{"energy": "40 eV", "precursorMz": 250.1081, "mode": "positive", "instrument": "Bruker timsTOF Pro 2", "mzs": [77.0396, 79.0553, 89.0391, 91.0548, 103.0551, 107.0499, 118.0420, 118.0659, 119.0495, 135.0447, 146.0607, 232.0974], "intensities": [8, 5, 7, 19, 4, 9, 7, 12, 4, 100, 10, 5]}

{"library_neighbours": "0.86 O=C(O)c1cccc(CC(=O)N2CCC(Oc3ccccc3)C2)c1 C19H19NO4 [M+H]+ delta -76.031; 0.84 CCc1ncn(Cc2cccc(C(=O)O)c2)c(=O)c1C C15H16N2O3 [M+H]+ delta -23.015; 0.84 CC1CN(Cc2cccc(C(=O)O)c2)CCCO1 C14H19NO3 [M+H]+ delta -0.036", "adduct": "[M+H]+", "neutral_mass": "249.1001", "candidate_formulas": "C10H16FNO5 (-1.7 ppm), C13H15NO4 (+2.9 ppm), C7H16N5O3P (+7.0 ppm), C11H12FN5O (-7.1 ppm); 11 CHNOPSFCl formulas within 10 ppm", "formula": "C13H15NO4", "fragments": "146.0607 C9H8NO+, 135.0447 C8H7O2+, 118.0659 C8H8N+, 118.0420 C8H6O+, 107.0499 C7H7O+, 91.0548 C7H7+, 89.0391 C7H5+, 77.0396 C6H5+", "smiles": "COC1CN(C(=O)Cc2cccc(C(=O)O)c2)C1"}
